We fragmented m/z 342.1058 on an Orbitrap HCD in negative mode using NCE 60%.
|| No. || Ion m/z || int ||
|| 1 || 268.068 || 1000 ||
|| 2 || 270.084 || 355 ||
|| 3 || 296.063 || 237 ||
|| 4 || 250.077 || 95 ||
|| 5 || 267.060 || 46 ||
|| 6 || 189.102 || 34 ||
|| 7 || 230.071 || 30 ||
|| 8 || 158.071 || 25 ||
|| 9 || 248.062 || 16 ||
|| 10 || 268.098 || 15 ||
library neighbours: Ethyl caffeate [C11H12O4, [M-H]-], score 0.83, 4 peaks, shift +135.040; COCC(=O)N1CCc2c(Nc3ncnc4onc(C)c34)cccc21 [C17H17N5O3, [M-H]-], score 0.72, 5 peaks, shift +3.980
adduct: [M-H]-
candidate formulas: C18H15F2N3O2 (-0.5 ppm), C12H17N5O7 (+0.8 ppm), C13H15F6N3O (+3.3 ppm); 38 CHNOPSFCl formulas within 5 ppm
formula: C18H15F2N3O2
fragments: 296.063 C16H8F2N3O-, 270.084 C15H10F2N3-, 268.068 C15H8F2N3-, 250.077 C15H9FN3-
smiles: CCOC(=O)c1cnc2nc(C)ccc2c1Nc1ccc(F)c(F)c1
